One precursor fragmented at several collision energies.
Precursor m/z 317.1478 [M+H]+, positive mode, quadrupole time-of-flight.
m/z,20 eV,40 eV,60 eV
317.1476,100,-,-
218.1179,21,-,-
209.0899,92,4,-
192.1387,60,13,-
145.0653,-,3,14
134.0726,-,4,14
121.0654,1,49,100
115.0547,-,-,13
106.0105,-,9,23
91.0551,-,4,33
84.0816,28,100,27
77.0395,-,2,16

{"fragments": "218.1179 C13H16NO2+, 209.0899 C8H12F3N2O+, 192.1387 C12H18NO+, 145.0653 C10H9O+, 134.0726 C9H10O+, 115.0547 C9H7+, 106.0105 C3H2F2NO+, 84.0816 C5H10N+", "formula": "C15H19F3N2O2", "smiles": "COc1ccc(C2CCN(C(=O)NCC(F)(F)F)CC2)cc1"}
